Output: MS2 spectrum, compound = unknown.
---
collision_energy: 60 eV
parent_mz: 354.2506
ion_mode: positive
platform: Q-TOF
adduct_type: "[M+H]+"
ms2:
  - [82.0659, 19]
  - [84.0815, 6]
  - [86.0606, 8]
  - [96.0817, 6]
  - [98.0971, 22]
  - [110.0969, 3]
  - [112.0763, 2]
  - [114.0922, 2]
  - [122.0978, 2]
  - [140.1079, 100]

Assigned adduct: [M+H]+. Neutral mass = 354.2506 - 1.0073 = 353.2433 Da.
formula_candidates=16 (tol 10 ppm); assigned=C17H31N5O3; error=+1.8 ppm; rdbe=5
The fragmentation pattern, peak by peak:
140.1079 C8H14NO+, loss of C9H18N4O2
98.0971 C6H12N+, loss of C11H20N4O3
96.0817 C6H10N+, loss of C11H22N4O3
86.0606 C4H8NO+, loss of C13H24N4O2
84.0815 C5H10N+, loss of C12H22N4O3
82.0659 C5H8N+, loss of C12H24N4O3
These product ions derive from CCn1c(C)nnc1CN1CC(COCC(=O)N(C)C)OC(C)(C)C1, molecular formula C17H31N5O3.
